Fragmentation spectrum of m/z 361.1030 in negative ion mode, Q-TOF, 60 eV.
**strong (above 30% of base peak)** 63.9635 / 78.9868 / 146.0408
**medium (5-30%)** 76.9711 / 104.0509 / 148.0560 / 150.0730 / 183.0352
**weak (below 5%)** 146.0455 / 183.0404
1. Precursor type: [M-H]-
2. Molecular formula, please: C18H19FN2O3S
3. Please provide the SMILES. Cc1ccc(C(=O)N2CCCc3cc(F)ccc32)cc1NS(C)(=O)=O
4. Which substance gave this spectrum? N-[5-(6-fluoro-1,2,3,4-tetrahydroquinoline-1-carbonyl)-2-methylphenyl]methanesulfonamide
